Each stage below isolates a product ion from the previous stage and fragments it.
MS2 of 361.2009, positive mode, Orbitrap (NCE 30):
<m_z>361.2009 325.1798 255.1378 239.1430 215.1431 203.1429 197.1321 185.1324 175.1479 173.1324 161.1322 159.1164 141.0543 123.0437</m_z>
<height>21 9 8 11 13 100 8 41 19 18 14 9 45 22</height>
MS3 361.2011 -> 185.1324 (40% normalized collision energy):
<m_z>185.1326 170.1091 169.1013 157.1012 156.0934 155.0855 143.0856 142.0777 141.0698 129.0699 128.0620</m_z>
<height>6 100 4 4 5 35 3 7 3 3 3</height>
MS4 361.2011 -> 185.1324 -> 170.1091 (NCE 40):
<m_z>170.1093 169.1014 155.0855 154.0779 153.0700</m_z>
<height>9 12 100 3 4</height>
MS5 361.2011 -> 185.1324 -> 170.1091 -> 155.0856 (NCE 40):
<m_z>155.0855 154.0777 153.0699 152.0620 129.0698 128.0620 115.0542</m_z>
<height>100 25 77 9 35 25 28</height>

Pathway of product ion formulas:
C21H29O5+ -(C7H12O5)-> C14H17+ -(CH3)-> C13H14+ -(CH3)-> C12H11+
Q: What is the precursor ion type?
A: [M+H]+
Q: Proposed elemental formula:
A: C21H28O5
Q: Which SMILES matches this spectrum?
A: CC1CC(=O)C2=C(O1)OC1(C)CCC3C(C)(C)C4OC4C(=O)C3(C)C1C2
